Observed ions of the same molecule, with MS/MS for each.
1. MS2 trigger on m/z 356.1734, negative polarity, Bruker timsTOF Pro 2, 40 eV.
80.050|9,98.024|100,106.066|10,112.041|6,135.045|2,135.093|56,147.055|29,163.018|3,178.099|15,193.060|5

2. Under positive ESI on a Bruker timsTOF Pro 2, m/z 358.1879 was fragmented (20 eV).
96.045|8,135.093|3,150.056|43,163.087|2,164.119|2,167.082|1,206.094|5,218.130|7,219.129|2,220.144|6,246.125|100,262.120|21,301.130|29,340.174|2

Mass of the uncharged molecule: 357.1807 from 356.1734 as [M-H]-, 357.1806 from 358.1879 as [M+H]+.
FORMULA: C18H23N5O3
FRAGMENTS: from the [M-H]- precursor, 178.099 C9H12N3O-; 147.055 C8H7N2O-; 135.093 C8H11N2-; 106.066 C7H8N-; 98.024 C4H4NO2-
SMILES: Cc1ocnc1CNC(=O)C1CC(=O)N(C2CC2)C1c1cnn(C)c1C
